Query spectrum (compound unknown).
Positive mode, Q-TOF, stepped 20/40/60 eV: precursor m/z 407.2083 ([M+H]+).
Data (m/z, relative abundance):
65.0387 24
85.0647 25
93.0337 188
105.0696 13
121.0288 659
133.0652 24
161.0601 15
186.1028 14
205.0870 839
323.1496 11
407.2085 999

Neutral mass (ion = [M+H]+): 407.2083 - 1.0073 = 406.2010 Da.
98 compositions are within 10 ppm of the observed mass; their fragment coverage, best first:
C16H26N10OS -0.4 ppm, 100%
C23H26N4O3 +1.3 ppm, 100%
C21H31N2O4P -2.8 ppm, 100%
C22H31ClN2O3 -3.2 ppm, 100%
Tied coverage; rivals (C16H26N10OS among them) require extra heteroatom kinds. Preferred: C23H26N4O3, +1.3 ppm, RDBE 13.
Interpreting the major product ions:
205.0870 C12H13O3+, loss of C11H14N4
121.0288 C7H5O2+, loss of C16H22N4O
93.0337 C6H5O+, loss of C17H22N4O2
Substructures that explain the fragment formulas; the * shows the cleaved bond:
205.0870 *C(=O)c1cccc(OCC2CCCO2)c1
121.0288 *Oc1cccc(C(*)=O)c1
93.0337 *Oc1cccc(*)c1
The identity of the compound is O=C(c1cccc(OCC2CCCO2)c1)N1CCCC(c2nnc3ccccn23)C1, formula C23H26N4O3.
